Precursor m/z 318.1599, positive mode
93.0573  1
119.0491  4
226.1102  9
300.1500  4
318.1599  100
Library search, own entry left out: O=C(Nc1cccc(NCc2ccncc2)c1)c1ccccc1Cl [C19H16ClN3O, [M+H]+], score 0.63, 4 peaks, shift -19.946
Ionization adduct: [M+H]+
What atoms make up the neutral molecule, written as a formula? C20H19N3O
SMILES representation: Cc1cccc(C(=O)Nc2ccc(NCc3cccnc3)cc2)c1
Annotated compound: 3-Methyl-N-(4-((pyridin-3-ylmethyl)amino)phenyl)benzamide
Which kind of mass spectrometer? Orbitrap ID-X
CE: 20% (normalized)
